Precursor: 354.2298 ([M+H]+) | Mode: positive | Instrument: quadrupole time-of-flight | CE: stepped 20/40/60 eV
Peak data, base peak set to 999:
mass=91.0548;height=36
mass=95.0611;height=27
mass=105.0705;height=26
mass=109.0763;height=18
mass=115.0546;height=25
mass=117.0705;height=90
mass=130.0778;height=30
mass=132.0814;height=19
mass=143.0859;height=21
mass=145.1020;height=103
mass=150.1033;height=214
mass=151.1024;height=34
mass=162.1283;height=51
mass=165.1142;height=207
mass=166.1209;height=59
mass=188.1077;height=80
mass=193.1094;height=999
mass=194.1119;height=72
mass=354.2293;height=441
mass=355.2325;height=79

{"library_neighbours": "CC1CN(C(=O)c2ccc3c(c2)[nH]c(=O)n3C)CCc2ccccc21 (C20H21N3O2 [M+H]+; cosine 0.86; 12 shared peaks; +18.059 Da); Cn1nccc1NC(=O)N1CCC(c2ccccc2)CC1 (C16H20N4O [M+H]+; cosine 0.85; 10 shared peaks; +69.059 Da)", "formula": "C20H27N5O", "fragments": "193.1094 C9H13N4O+; 165.1142 C8H13N4+; 150.1033 C8H12N3+; 145.1020 C11H13+; 117.0705 C9H9+", "diagnostic_ions": "91.0548 = benzyl/tropylium", "rdbe": "10", "name": "N-{[2-(dimethylamino)-6-methylpyrimidin-4-yl]methyl}-1-ethyl-1,2,3,4-tetrahydroisoquinoline-2-carboxamide", "smiles": "CCC1c2ccccc2CCN1C(=O)NCc1cc(C)nc(N(C)C)n1"}
